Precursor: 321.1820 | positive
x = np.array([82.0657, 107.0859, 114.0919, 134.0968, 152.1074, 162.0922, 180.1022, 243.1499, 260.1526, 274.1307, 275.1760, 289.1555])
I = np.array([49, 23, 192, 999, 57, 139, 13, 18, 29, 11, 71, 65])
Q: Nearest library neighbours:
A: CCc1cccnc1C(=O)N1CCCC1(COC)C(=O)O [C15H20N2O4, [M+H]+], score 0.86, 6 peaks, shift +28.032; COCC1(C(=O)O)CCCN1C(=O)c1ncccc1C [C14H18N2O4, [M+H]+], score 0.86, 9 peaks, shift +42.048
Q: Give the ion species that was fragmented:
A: [M+H]+
Q: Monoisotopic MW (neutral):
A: 320.1736
Q: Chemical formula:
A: C17H24N2O4
Q: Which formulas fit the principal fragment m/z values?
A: 289.1555 C16H21N2O3+, 275.1760 C16H23N2O2+, 162.0922 C10H12NO+, 134.0968 C9H12N+, 114.0919 C6H12NO+, 82.0657 C5H8N+
Q: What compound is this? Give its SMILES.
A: COCC1(C(=O)O)CCCN1C(=O)c1ccc(C(C)(C)C)cn1
Q: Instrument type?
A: Bruker timsTOF Pro 2
Q: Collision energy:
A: 40 eV
Q: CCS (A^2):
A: 173.3
